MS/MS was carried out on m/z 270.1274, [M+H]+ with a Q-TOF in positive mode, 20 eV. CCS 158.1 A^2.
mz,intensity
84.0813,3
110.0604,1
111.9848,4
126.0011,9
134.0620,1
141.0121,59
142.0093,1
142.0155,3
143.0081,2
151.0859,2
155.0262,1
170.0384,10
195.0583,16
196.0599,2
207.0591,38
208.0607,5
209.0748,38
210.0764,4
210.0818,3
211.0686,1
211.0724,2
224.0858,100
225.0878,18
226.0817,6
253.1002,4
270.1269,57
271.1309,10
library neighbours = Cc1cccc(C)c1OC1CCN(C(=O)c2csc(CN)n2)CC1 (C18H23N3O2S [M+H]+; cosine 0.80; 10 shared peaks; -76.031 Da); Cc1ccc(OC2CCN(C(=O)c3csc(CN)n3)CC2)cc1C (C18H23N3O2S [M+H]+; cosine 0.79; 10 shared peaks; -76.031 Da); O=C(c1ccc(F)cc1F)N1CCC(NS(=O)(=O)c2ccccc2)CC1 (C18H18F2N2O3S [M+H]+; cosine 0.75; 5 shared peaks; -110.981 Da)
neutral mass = 269.1198
candidate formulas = C12H19N3O2S (+1.2 ppm), C9H20FN3O3S (-3.0 ppm), C7H20ClN7S (+4.4 ppm); 19 CHNOPSFCl formulas within 10 ppm
formula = C12H19N3O2S
fragments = 224.0858 C10H14N3OS+, 207.0591 C10H11N2OS+, 141.0121 C5H5N2OS+
smiles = C(C)OC1CCCN(C(=O)c2csc(CN)n2)C1
